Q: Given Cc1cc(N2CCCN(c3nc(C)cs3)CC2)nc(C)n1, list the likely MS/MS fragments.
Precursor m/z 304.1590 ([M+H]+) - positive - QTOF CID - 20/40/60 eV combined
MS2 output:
strong (>30%): 304.1610 [C15H22N5S+]
medium (5-30%): 127.0335 [C5H7N2S+] 136.0878 [C7H10N3+] 153.0492 [C7H9N2S+] 155.0648 [C7H11N2S+] 162.1036 [C9H12N3+] 164.1193 [C9H14N3+] 181.0804 [C9H13N2S+]
CCS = 165.9
